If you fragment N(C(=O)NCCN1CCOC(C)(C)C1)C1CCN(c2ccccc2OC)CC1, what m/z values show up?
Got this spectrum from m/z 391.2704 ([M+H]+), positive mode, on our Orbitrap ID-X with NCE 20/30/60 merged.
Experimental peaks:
mass/charge Relative    annotation
55.0542     0.09        C4H7+
84.0807     0.07        C5H10N+
136.0757    0.29        C8H10NO+
141.1021    0.06        C7H13N2O+
159.1491    0.16        C8H19N2O+
162.0913    0.23        C10H12NO+
185.1284    0.84        C9H17N2O2+
188.1071    0.07        C12H14NO+
190.1227    0.47        C12H16NO+
207.1493    0.18        C12H19N2O+
233.1285    1.00        C13H17N2O2+
391.2702    0.15        C21H35N4O3+
